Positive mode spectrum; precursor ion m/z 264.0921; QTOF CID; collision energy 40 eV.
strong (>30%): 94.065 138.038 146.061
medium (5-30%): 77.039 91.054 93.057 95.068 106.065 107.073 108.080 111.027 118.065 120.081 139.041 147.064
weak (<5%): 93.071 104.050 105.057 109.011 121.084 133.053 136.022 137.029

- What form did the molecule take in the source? [M+H]+
- Monoisotopic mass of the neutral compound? 263.0841
- Molecular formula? C11H13N5OS
- Fragment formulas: 146.061 C9H8NO+; 138.038 C7H8NS+; 94.065 C6H8N+
- Is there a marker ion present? 77.039 = phenyl
- Determine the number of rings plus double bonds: 8
- Proposed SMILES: Cc1ccccc1NC(=O)CSc1nnnn1C
